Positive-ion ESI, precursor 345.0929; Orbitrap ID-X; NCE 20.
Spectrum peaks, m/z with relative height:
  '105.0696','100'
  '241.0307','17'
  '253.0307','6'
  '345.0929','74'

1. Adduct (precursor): [M+H]+
2. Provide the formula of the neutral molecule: C17H17ClN4S
3. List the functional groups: thioether, benzene ring, aryl chloride
4. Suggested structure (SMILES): Cc1ccccc1CSc1nnc(Cc2ccc(Cl)cc2)n1N
